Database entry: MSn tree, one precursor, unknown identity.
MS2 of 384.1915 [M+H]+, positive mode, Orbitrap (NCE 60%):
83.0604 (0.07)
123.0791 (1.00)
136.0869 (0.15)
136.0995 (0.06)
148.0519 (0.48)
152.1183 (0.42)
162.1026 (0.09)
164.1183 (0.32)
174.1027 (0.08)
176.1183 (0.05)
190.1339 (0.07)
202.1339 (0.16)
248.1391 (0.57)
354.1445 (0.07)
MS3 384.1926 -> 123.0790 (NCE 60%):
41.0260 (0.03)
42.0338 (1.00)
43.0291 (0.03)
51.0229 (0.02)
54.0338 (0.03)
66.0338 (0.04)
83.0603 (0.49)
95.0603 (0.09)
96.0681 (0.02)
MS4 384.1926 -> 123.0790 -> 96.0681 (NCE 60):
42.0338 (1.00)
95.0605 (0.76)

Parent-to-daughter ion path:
C21H26N3O4+ -(C15H17O4)-> C6H9N3+ -(CHN)-> C5H8N2+
Formula	C21H25N3O4
Smiles	CCCc1nc(C)cc(N2CC3c4cccc(OC)c4OCC3(C(=O)O)C2)n1
